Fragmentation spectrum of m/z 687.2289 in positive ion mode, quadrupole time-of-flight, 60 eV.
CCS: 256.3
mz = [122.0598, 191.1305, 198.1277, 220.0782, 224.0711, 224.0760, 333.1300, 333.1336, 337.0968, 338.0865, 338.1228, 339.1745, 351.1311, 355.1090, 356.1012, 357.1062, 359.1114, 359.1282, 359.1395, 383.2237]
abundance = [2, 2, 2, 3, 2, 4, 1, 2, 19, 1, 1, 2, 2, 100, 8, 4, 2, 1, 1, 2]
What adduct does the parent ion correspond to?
[2M+Na]+
So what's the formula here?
C17H20N2O3S
What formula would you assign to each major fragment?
355.1090 C17H20N2NaO3S+
Contained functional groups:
amide; phenol; benzene ring; thiophene
Enter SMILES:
Cc1cc(NC(=O)C(C)(C)C)sc1C(=O)Nc1ccccc1O
Common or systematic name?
5-(2,2-dimethylpropanamido)-N-(2-hydroxyphenyl)-3-methylthiophene-2-carboxamide
